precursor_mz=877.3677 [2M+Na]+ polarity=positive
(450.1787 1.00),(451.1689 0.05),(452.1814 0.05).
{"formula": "C26H25N3O3", "fragments": "450.1787 C26H25N3NaO3+", "instrument": "Bruker timsTOF Pro 2", "collision_energy": "40 eV", "ccs": "283.0"}
